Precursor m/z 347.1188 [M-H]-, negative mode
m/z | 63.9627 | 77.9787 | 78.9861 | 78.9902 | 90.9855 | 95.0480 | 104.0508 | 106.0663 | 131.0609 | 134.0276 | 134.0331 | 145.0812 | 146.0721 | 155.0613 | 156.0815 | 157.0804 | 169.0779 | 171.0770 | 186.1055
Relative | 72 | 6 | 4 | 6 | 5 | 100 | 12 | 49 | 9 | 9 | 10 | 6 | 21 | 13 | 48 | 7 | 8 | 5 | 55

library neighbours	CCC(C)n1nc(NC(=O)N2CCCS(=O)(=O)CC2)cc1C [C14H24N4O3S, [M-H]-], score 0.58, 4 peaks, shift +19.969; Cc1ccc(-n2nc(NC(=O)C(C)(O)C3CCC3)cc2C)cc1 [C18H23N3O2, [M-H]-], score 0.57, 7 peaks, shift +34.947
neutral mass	348.1256
candidate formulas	C14H14F2N8O (+0.6 ppm), C16H20N4O3S (+1.3 ppm), C11H20F4N4O2S (+5.1 ppm), C19H22FO3P (-8.6 ppm); 86 CHNOPSFCl formulas within 10 ppm
formula	C16H20N4O3S
smiles	Cc1ccc(-n2nc(NC(=O)N3CCS(=O)(=O)CC3)cc2C)cc1
instrument	Bruker timsTOF Pro 2
collision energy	60 eV
ccs	193.0
